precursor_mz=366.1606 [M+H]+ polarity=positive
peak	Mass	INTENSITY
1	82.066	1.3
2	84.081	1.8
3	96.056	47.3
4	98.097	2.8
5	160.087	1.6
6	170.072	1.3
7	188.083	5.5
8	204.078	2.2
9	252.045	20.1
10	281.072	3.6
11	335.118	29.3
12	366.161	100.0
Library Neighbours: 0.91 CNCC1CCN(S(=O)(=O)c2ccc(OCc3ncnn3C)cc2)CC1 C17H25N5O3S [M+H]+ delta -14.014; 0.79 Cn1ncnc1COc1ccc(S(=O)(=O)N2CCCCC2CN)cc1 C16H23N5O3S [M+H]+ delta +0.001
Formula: C16H23N5O3S
Precursor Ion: C16H24N5O3S+
Rdbe: 8
Groups: secondary amine; sulfonamide; benzene ring; pyrrolidine
Smiles: CNCC1CCCN1S(=O)(=O)c1ccc(OCc2ncnn2C)cc1
Instrument: Bruker timsTOF Pro 2
Collision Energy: stepped 20/40/60 eV
Ccs: 189.1
